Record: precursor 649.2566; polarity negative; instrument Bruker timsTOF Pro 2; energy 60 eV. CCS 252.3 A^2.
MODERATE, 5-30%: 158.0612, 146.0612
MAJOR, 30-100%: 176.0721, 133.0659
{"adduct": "[2M-H]-", "neutral_mass": "325.1314", "formula": "C19H19NO4", "precursor_ion": "C38H37N2O8-", "rdbe": "11", "smiles": "O=C(NCC(C(=O)O)c1ccccc1)C1COc2ccccc2C1", "name": "3-[(3,4-dihydro-2H-1-benzopyran-3-yl)formamido]-2-phenylpropanoic acid"}
